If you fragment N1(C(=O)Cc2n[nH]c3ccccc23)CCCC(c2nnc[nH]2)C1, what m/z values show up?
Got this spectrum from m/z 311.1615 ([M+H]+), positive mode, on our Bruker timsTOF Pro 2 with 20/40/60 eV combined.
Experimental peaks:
"mass","height","Annotation"
"77.0390","71","C6H5+"
"104.0501","96","C7H6N+"
"124.0872","347","C6H10N3+"
"131.0608","568","C8H7N2+"
"151.0983","47","C7H11N4+"
"153.1139","1000","C7H13N4+"
"159.0556","352","C9H7N2O+"
"311.1620","371","C16H19N6O+"
